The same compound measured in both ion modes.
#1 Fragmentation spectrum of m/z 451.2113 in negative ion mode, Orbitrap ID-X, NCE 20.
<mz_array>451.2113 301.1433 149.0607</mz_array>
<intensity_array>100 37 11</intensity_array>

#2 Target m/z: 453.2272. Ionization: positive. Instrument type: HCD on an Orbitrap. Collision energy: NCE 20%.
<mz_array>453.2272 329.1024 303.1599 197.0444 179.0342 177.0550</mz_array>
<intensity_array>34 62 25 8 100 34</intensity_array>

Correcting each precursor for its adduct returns 452.2186 from 451.2113 as [M-H]-, 452.2199 from 453.2272 as [M+H]+.
Provide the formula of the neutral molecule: C27H32O6. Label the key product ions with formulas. from the [M-H]- precursor, 301.1433 C18H21O4-; 149.0607 C9H9O2-. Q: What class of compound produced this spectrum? Flavans. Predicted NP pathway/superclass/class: Shikimates and Phenylpropanoids; Flavonoids; Flavanones. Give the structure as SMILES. C=C(C)C(CC=C(C)C)Cc1c(O)cc(OC)c2c1OC(c1ccc(O)cc1OC)CC2=O. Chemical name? (2S)-2'-methoxykurarinone. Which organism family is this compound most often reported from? Fabaceae.
